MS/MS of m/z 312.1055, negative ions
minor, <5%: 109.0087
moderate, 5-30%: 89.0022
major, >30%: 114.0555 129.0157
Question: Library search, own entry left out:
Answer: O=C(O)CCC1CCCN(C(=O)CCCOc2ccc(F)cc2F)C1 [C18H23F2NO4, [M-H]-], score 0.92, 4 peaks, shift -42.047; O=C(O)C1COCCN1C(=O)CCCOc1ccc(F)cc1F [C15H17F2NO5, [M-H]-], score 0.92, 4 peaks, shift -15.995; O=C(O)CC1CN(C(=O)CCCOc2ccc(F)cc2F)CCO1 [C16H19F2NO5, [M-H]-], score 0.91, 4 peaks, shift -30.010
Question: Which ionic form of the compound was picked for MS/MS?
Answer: [M-H]-
Question: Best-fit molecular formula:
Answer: C15H17F2NO4
Question: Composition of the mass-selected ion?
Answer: C15H16F2NO4-
Question: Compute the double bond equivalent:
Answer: 7
Question: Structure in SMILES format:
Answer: O=C(O)C1CCCN1C(=O)CCCOc1ccc(F)cc1F
Question: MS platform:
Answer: Bruker timsTOF Pro 2
Question: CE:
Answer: 40 eV
Question: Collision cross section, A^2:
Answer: 170.2
